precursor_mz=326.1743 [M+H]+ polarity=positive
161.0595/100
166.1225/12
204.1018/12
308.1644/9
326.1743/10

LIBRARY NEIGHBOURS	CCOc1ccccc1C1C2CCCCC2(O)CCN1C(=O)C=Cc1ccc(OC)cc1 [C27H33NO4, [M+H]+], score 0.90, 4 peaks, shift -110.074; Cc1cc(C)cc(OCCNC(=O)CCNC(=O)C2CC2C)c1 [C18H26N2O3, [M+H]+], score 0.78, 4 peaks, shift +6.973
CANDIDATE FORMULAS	C12H27N3O5S (-0.4 ppm), C15H23F4NO2 (+1.6 ppm), C20H23NO3 (-2.4 ppm); 16 CHNOPSFCl formulas within 5 ppm
FORMULA	C20H23NO3
SMILES	Cc1cccc(C)c1OCCNC(=O)CCC(=O)c1ccccc1
INSTRUMENT	Orbitrap ID-X
COLLISION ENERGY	NCE 15%
